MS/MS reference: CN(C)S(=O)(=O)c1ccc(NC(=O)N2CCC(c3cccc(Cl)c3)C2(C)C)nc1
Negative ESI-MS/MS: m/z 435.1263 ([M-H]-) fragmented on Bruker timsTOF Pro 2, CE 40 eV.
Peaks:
strong (>30%): 200.050 [C7H10N3O2S-]
medium (5-30%): 156.000 327.113 435.127 [C20H24ClN4O3S-] 226.029 [C8H8N3O3S-]
weak (<5%): 108.033 92.038 [C5H4N2-]
